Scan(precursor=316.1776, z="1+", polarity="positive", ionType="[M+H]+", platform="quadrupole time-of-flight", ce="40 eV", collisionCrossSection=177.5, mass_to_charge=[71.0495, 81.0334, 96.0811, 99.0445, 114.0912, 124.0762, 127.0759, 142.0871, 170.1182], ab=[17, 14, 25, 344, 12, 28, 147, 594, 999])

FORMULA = C16H21N5O2
RDBE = 9
NAME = ethyl 1-[(1-phenyl-1H-1,2,3,4-tetrazol-5-yl)methyl]piperidine-3-carboxylate
SMILES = CCOC(=O)C1CCCN(Cc2nnnn2-c2ccccc2)C1
